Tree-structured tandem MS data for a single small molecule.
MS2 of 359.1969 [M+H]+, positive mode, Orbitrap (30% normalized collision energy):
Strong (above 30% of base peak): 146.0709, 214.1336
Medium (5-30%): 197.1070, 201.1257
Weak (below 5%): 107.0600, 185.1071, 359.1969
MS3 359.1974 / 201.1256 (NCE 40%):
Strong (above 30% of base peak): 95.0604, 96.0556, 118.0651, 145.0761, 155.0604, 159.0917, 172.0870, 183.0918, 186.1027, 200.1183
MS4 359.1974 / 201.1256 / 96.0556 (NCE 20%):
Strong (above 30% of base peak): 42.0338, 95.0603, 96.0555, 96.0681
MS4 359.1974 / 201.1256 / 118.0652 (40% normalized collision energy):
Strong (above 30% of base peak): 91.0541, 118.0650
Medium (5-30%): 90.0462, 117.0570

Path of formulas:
C21H23N6+, minus C9H8N3 gives C12H15N3+
Formula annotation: C21H22N6
Structure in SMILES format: c1(C)ccccc1-n1ncc(NCc2ncnn2-c2ccccc2)c1CC
